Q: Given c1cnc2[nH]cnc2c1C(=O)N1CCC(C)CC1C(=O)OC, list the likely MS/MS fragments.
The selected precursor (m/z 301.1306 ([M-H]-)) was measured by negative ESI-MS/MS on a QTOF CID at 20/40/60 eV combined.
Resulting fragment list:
"Mass","RelativeIntensity"
"116.025","11"
"117.033","48"
"118.041","46"
"132.056","6"
"145.028","3"
"146.035","3"
"148.051","3"
"172.051","8"
"223.098","8"
"226.098","5"
"241.110","100"
"269.105","97"
"301.130","36"
